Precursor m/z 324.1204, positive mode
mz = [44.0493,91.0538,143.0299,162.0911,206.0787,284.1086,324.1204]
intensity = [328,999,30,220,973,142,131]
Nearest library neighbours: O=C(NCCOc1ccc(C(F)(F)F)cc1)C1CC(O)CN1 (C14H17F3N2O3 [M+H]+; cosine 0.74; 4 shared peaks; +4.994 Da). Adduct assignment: [M+H]+. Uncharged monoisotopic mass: 323.1133. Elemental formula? C17H16F3NO2. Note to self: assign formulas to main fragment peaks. 206.0787 C9H11F3NO+; 91.0538 C7H7+; 44.0493 C2H6N+. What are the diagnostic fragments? 91.0538 = benzyl/tropylium. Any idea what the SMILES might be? c1cccc(CC(=O)NCCOc2cccc(C(F)(F)F)c2)c1. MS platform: Orbitrap ID-X. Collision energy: stepped or merged NCE 20/30/60.
